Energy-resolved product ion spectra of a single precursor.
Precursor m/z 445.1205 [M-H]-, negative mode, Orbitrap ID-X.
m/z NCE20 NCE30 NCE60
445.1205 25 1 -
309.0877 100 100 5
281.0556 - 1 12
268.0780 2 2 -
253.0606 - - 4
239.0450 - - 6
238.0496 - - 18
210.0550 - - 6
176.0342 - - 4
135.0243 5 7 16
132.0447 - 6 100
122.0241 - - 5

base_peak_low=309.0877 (C17H13N2O4-); base_peak_high=132.0447 (C8H6NO-)
FRAGMENTS	309.0877 C17H13N2O4-; 281.0556 C15H9N2O4-; 238.0496 C14H8NO3-; 132.0447 C8H6NO-
FORMULA	C25H19FN2O5
SMILES	N(C(=O)Cc1ccc(F)cc1)c1c(C(=O)Nc2ccc3c(c2)OCCO3)oc2ccccc12
